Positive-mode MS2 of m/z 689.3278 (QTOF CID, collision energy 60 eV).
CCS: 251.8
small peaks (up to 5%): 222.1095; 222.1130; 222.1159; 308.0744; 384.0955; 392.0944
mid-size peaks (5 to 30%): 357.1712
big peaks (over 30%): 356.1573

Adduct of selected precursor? [2M+Na]+. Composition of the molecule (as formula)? C17H23N3O4. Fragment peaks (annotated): 356.1573 C17H23N3NaO4+. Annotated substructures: carboxylic acid, amide, piperidine, pyrazole. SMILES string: O=C(O)C1CCC(C2CCN(C(=O)c3cc(C4CC4)[nH]n3)CC2)O1.
